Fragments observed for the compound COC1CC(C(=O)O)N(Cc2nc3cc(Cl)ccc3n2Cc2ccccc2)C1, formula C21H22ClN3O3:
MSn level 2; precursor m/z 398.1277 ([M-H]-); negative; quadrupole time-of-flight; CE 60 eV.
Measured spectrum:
strong (>30%): 164.015 176.002 [C8H3ClN3-] 205.077 [C14H9N2-]
medium (5-30%): 115.029 [C7H3N2-] 135.996 [C7H3ClN-] 140.025 [C8H2N3-] 151.006 [C7H4ClN2-] 165.023 [C8H6ClN2-] 177.022 [C9H6ClN2-] 192.032 [C9H7ClN3-] 216.033 [C11H7ClN3-] 230.049 [C12H9ClN3-] 232.064 [C12H11ClN3-] 239.038 [C14H8ClN2-] 240.046 241.054 [C14H10ClN2-]
